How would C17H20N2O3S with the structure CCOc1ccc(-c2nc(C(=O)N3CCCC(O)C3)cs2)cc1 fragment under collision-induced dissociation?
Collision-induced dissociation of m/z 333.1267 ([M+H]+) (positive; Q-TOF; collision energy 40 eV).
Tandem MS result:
strong (>30%): 160.0763 204.0485 232.0432
medium (5-30%): 84.0810 132.0450 153.0379 176.0169 234.0407
weak (<5%): 119.0368 147.0680 204.0119 206.0459 250.0541
